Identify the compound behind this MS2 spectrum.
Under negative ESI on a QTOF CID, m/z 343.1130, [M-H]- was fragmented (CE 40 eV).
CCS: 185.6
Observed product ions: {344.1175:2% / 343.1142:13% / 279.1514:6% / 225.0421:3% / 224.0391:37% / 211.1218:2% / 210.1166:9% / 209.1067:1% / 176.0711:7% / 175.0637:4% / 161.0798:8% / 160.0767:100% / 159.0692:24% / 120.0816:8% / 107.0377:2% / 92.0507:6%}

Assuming [M-H]-, subtracting the adduct gives 343.1130 + 1.0073 = 344.1203 Da for the neutral.
Only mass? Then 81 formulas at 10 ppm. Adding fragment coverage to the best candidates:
C15H21FN2O4S -1.0 ppm, 97%
C16H14F2N6O +1.6 ppm, 95%
C18H20N2O3S +2.4 ppm, 95%
C9H25N6O2PS2 -4.4 ppm, 97%
Fragments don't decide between C18H20N2O3S and C15H21FN2O4S here. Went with C18H20N2O3S (+2.4 ppm, RDBE 10).
Key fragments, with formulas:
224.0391 C10H10NO3S-, loss of C8H9N
160.0767 C10H10NO-, loss of C8H9NO2S
159.0692 C10H9NO-, loss of C8H10NO2S
120.0816 C8H10N-, loss of C10H9NO3S
92.0507 C6H6N-, loss of C12H13NO3S
Substructures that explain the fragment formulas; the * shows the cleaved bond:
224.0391 *S(=O)(=O)c1ccc(NC(=O)C2CC2)cc1
160.0767 *c1ccc(NC(=O)C2CC2)cc1
159.0692 *c1ccc(NC(=O)C2CC2)cc1
120.0816 *Nc1ccc(C)cc1C
The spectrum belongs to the C18H20N2O3S compound Cc1ccc(NS(=O)(=O)c2ccc(NC(=O)C3CC3)cc2)c(C)c1.
